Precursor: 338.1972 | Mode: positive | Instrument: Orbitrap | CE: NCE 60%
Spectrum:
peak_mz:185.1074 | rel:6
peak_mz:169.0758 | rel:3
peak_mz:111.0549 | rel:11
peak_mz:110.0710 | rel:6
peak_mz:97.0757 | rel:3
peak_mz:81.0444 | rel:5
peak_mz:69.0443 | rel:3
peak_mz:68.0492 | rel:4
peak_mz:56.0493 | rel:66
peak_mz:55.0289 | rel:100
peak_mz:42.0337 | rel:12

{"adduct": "[M+H]+", "neutral_mass": "337.1903", "precursor_ion": "C19H24N5O+", "fragments": "185.1074 C12H13N2+, 111.0549 C5H7N2O+, 110.0710 C5H8N3+, 81.0444 C4H5N2+, 68.0492 C4H6N+, 56.0493 C3H6N+, 55.0289 C2H3N2+, 42.0337 C2H4N+", "formula": "C19H23N5O", "rdbe": "11", "groups": "tertiary amine; benzene ring; imidazole", "smiles": "CC(C)c1noc(CN2CC(n3c(C4CC4)nc4ccccc43)C2)n1", "name": "2-cyclopropyl-1-(1-{[3-(propan-2-yl)-1,2,4-oxadiazol-5-yl]methyl}azetidin-3-yl)-1H-1,3-benzodiazole"}
